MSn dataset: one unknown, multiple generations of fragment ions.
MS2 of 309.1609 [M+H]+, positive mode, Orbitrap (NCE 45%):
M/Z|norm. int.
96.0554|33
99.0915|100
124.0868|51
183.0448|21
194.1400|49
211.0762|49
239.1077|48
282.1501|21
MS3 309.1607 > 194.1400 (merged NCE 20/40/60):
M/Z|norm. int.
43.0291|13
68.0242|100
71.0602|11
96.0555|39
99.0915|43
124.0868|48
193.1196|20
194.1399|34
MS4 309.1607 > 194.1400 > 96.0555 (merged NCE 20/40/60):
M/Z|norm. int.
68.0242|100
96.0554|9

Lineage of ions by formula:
C12H21N8S+ -(C3H5N3S)-> C9H16N5+
- Chemical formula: C12H20N8S
- Structural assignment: c1(N(CC)CC)nc(NCC)nc(-n2cnc(SC)n2)n1
- Identify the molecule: N2,N2,N4-TRIETHYL-6-[3-(METHYLSULFANYL)-1H-1,2,4-TRIAZOL-1-YL]-1,3,5-TRIAZINE-2,4-DIAMINE
